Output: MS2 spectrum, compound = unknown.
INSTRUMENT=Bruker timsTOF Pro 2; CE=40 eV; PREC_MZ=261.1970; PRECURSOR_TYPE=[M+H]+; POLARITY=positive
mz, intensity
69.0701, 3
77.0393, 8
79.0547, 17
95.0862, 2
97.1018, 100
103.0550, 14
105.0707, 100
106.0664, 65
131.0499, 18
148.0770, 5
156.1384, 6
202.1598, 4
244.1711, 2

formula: C16H24N2O
smiles: NC(CC(=O)NCC1CCCCC1)c1ccccc1
